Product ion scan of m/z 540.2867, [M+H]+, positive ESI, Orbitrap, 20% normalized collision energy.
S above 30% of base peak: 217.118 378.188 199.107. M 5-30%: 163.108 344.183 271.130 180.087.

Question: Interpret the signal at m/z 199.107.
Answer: C9H15N2O3+
Question: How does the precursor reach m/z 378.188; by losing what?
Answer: C6H14N2O3
Question: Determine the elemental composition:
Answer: C21H41N5O11
Question: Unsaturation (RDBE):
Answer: 4
Question: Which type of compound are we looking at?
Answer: Organic oxygen compounds > Organooxygen compounds > Carbohydrates and carbohydrate conjugates
Question: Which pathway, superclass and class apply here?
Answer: Carbohydrates > Polyols
Question: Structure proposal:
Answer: O(C1OC2C(CC1N)OC(OC1OC(CO)C(N)C(O)C1O)C(NC)C2O)C1C(N)CC(N)C(O)C1O
Question: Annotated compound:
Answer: apramycin
